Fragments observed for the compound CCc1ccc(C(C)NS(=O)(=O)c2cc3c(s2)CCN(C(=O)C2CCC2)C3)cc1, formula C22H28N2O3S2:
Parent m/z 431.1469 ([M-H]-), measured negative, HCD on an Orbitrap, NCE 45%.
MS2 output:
63.9618 ... 97,
97.0288 ... 5,
109.0109 ... 7,
115.0393 ... 4,
146.0967 ... 100,
220.0791 ... 41,
234.0825 ... 6,
284.0411 ... 15,
403.1142 ... 9,
431.1461 ... 20
